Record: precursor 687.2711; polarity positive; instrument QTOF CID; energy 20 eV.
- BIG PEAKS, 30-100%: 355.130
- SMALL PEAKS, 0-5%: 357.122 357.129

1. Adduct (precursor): [2M+Na]+
2. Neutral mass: 332.1404
3. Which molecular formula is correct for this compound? C17H21ClN4O
4. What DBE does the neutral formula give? 9
